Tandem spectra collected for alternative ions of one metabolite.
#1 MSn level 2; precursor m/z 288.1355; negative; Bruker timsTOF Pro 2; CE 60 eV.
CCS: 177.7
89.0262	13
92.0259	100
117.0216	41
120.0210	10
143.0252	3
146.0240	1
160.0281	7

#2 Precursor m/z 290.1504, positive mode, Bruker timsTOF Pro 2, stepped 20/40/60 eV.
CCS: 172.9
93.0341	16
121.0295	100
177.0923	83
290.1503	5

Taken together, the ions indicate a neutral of 289.1428 from 288.1355 as [M-H]-, 289.1431 from 290.1504 as [M+H]+.
FORMULA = C15H19N3O3
FRAGMENTS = from the [M-H]- precursor, 120.0210 C5H2N3O-; 117.0216 C7H3NO-; 92.0259 C4H2N3-
SMILES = CCc1nonc1NC(=O)c1ccc(OCC(C)C)cc1
